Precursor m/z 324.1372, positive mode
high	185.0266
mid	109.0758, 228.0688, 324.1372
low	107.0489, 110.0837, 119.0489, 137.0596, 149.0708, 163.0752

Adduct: [M+H]+
Candidate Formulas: C14H23ClFNO4 (-0.1 ppm), C15H21N3O3S (-1.4 ppm), C15H19ClFN5 (-4.3 ppm); 20 CHNOPSFCl formulas within 5 ppm
Formula: C15H21N3O3S
Smiles: CCOc1ccc(S(=O)(=O)N(C)Cc2cnn(C)c2C)cc1
Instrument: Orbitrap ID-X
Collision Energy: NCE 30%
